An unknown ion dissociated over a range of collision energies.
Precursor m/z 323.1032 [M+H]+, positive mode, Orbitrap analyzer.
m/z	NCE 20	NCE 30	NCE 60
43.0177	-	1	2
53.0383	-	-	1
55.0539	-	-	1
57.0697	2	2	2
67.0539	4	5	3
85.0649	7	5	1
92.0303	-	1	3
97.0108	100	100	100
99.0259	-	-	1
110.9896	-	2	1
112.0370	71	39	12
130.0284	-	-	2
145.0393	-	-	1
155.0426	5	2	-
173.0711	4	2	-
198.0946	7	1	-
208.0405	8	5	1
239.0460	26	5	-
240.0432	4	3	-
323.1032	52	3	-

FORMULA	C13H17F3N2O2S
SMILES	O=C(NC1CCOCC1)N(Cc1ccsc1)CC(F)(F)F
